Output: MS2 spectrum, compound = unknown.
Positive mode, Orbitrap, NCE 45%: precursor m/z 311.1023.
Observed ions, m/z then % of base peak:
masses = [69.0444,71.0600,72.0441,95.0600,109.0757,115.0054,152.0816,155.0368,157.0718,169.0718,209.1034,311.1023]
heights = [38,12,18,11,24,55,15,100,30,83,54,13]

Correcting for [M+H]+, the parent compound comes out at 311.1023 - 1.0073 = 310.0950 Da.
formula_candidates=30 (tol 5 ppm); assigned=C12H15ClN6O2; error=+1.7 ppm; rdbe=8
Assign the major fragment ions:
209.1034 C9H13N4O2+, loss of C3H3ClN2
169.0718 C6H9N4O2+, loss of C6H7ClN2
157.0718 C5H9N4O2+, loss of C7H7ClN2
155.0368 C7H8ClN2+, loss of C5H8N4O2
115.0054 C4H4ClN2+, loss of C8H12N4O2
109.0757 C6H9N2+, loss of C6H7ClN4O2
95.0600 C5H7N2+, loss of C7H9ClN4O2
69.0444 C3H5N2+, loss of C9H11ClN4O2
Structural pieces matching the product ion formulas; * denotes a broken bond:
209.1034 *CC1CN(c2nc(OC)nc(OC)n2)C1
157.0718 *N(*)c1nc(OC)nc(OC)n1
155.0368 *CC(C*)Cn1cc(Cl)cn1
115.0054 *Cn1cc(Cl)cn1
Annotation: COc1nc(OC)nc(N2CC(Cn3cc(Cl)cn3)C2)n1, C12H15ClN6O2
